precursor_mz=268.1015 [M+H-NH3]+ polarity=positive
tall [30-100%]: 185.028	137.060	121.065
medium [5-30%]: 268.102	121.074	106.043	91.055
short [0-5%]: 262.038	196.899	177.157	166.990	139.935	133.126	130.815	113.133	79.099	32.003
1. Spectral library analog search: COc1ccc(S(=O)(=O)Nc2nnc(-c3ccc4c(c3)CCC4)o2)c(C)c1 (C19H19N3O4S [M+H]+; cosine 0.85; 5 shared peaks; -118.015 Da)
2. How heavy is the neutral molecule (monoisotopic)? 284.1195
3. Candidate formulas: C18H17FO2 (-1.7 ppm), C13H20N2O3S (+4.6 ppm), C7H21N6O2PS (+8.2 ppm); 30 CHNOPSFCl formulas within 10 ppm
4. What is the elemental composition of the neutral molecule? C13H20N2O3S
5. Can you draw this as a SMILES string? COc1ccc(S(=O)(=O)N2CCCC2CN)c(C)c1
6. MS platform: Bruker timsTOF Pro 2
7. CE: stepped 20/40/60 eV
8. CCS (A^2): 154.0
